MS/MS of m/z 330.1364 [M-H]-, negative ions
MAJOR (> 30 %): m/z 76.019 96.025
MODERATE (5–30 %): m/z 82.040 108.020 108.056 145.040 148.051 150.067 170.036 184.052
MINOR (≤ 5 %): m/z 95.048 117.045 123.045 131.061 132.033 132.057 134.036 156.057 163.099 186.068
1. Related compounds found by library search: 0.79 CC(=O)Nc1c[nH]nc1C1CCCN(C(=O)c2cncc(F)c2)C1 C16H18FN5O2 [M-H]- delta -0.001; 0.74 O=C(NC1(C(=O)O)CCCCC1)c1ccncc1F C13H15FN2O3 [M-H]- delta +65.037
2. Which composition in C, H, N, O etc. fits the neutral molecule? C16H18FN5O2
3. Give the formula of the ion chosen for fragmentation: C16H17FN5O2-
4. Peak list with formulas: 108.020 C4H2N3O-; 96.025 C5H3FN-; 76.019 C5H2N-
5. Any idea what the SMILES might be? CC(=O)Nc1c[nH]nc1C1CCCN(C(=O)c2ccncc2F)C1
6. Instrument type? Bruker timsTOF Pro 2
7. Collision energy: 60 eV
8. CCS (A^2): 173.3
